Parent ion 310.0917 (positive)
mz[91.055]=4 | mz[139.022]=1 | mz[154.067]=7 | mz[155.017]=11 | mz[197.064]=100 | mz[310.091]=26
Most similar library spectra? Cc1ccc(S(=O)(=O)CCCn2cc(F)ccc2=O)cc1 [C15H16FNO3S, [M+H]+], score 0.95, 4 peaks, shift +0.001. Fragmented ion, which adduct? [M+H]+. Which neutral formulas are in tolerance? C10H12ClN9O (-2.9 ppm), C15H16FNO3S (+3.0 ppm), C12H20FNO3S2 (-7.9 ppm), C13H16ClN5S (+9.5 ppm); 49 CHNOPSFCl formulas within 10 ppm. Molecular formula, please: C15H16FNO3S. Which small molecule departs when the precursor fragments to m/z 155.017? C8H10FNO. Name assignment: 5-fluoro-1-[3-(3-methylbenzenesulfonyl)propyl]-1,2-dihydropyridin-2-one. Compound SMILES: Cc1cccc(S(=O)(=O)CCCn2cc(F)ccc2=O)c1. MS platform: Bruker timsTOF Pro 2. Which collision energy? 20 eV. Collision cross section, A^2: 166.6.
